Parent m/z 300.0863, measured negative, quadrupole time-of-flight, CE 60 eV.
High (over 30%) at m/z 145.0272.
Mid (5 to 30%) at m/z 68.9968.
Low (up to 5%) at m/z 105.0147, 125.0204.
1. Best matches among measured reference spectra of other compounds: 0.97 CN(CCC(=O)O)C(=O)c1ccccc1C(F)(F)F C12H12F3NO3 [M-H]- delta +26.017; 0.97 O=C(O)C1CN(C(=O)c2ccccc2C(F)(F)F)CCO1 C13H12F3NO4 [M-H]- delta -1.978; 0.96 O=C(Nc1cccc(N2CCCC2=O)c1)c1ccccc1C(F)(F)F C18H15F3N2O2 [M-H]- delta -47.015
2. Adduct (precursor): [M-H]-
3. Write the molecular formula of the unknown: C14H14F3NO3
4. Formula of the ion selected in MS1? C14H13F3NO3-
5. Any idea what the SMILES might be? CC1(C(=O)O)CCN(C(=O)c2ccccc2C(F)(F)F)C1
